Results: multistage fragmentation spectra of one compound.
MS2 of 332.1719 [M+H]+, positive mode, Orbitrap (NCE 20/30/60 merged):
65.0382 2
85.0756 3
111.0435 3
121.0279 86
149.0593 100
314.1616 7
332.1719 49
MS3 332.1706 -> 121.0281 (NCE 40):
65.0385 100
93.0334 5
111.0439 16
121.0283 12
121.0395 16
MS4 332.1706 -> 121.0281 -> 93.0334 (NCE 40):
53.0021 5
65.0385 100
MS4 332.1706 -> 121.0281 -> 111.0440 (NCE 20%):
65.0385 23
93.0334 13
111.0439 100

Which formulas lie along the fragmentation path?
C16H22N5O3+ -(C9H17N5O)-> C7H5O2+ -(CO)-> C6H5O+
What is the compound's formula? C16H21N5O3. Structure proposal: CCOc1ccc(C(=O)NCc2nc(OC)nc(N(C)C)n2)cc1.
